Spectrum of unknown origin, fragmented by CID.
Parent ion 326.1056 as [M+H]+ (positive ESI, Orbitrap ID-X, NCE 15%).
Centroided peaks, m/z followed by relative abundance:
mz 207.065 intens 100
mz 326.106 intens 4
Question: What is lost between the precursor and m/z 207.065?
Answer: C4H9NOS
Question: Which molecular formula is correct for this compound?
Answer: C15H19NO5S
Question: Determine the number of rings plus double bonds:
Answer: 7
Question: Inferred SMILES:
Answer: Cc1cc(C(=O)N2CC[S+]([O-])CC2)cc(C)c1OCC(=O)O
